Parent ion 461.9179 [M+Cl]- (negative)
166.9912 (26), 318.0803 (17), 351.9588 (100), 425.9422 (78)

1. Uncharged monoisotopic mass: 426.9488
2. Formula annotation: C14H10IN3O3S
3. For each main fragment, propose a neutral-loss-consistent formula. 425.9422 C14H9IN3O3S-
4. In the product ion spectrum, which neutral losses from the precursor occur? ClH (hydrogen chloride) to 425.9422
5. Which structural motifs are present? amide, thioether, benzene ring, furan
6. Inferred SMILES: O=C(CSc1nnc(-c2ccco2)o1)Nc1ccc(I)cc1
7. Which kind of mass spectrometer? Orbitrap ID-X
8. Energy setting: NCE 20
